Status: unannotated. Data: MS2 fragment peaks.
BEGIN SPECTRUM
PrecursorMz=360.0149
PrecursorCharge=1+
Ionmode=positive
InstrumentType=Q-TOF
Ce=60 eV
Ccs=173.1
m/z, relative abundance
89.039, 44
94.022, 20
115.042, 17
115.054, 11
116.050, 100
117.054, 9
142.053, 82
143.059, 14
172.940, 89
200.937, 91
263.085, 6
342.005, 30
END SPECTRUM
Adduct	[M+H]+
Formula	C16H11BrFN3O
Name	5-bromo-2-fluoro-N-(1-phenyl-1H-pyrazol-3-yl)benzamide
Smiles	O=C(Nc1ccn(-c2ccccc2)n1)c1cc(Br)ccc1F
